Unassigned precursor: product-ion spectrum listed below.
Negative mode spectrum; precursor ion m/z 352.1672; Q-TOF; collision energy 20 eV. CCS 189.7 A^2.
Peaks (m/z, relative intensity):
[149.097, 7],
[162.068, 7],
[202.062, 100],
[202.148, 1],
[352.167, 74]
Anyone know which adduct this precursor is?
[M-H]-
Composition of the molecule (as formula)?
C20H23N3O3
In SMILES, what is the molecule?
CCC(C)c1ccccc1OCC(=O)N1CC(=O)Nc2c(C)ccnc21
Annotated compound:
4-{2-[2-(butan-2-yl)phenoxy]acetyl}-8-methyl-1H,2H,3H,4H-pyrido[2,3-b]pyrazin-2-one
